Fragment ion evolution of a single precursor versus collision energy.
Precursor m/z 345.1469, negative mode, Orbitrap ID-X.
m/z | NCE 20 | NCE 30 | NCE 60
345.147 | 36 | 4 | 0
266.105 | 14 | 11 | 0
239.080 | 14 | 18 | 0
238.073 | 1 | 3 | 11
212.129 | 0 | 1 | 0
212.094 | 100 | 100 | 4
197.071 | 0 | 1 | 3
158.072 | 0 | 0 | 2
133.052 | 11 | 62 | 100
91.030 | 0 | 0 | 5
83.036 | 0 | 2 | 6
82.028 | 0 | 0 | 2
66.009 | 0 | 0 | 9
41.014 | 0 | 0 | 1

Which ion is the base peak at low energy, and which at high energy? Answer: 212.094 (C11H10N5-) and 133.052 (C6H5N4-), respectively.
PRECURSOR_TYPE: [M-H]-
Fragment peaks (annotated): 266.105 C14H12N5O-; 239.080 C12H9N5O-; 238.073 C12H8N5O-; 212.094 C11H10N5-; 133.052 C6H5N4-
Formula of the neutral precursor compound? C19H18N6O
Structure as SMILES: CC1=C(C(=O)Nc2ccccc2C)C(c2cccnc2)n2ncnc2N1
What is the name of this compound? 5-methyl-N-(2-methylphenyl)-7-(pyridin-3-yl)-4,7-dihydro[1,2,4]triazolo[1,5-a]pyrimidine-6-carboxamide
